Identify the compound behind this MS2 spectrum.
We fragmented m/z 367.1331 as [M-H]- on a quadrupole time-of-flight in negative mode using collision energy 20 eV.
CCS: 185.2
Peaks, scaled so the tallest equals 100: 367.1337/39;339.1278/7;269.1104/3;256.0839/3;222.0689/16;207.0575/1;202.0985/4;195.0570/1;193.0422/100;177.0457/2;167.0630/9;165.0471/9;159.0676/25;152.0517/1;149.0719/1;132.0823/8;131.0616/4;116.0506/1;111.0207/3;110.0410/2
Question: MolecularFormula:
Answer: C18H17FN6O2
Question: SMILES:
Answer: c1cc(NC(=O)CNC(=O)Cn2nnc(-c3ccccc3C)n2)ccc1F
